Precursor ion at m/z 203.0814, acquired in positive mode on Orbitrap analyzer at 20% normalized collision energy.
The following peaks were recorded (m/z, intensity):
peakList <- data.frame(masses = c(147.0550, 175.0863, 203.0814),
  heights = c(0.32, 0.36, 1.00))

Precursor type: [M+H-H2O]+
Formula: C11H12N2O3
Which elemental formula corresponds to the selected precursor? C11H11N2O2+
Key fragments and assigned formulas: 175.0863 C10H11N2O+, 147.0550 C8H7N2O+
Resolved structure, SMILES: c1ccc(N2CCCNC2=O)cc1C(=O)O
Putative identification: 3-(2-oxo-1,3-diazinan-1-yl)benzoic acid
